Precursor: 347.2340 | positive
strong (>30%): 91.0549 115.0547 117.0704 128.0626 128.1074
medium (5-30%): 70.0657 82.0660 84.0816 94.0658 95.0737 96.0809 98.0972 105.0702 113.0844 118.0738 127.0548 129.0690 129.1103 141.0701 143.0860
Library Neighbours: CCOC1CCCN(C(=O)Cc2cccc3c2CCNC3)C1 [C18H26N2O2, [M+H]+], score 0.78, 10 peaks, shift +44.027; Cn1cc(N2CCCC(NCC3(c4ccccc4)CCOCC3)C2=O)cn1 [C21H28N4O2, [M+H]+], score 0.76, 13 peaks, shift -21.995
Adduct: [M+H]+
Formula: C20H30N2O3
Diagnostic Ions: 91.0549 = benzyl/tropylium; 84.0816 = tetrahydropyridinium (piperidine type)
Groups: ester; methoxy; tertiary amine; benzene ring; piperidine; morpholine
Smiles: C1C(C(=O)OC)CN(CCN2CCOC(C)C2)CC1c1ccccc1
Instrument: Bruker timsTOF Pro 2
Collision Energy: 60 eV
Ccs: 183.2
